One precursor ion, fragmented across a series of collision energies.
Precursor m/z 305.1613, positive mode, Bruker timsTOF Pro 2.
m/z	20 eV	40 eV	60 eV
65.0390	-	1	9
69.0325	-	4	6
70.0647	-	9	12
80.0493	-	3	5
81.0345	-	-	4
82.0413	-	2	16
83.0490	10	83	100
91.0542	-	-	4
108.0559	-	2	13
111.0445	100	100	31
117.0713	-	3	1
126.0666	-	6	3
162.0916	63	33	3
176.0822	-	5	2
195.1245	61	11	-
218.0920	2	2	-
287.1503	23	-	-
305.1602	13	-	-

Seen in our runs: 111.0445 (C6H7O2+) tops the low-energy scan, 83.0490 (C5H7O+) tops the high-energy scan.
ADDUCT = [M+H]+
FORMULA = C15H20N4O3
SMILES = CC(=O)Nc1ccn(C2CCN(Cc3ccc(CO)o3)C2)n1
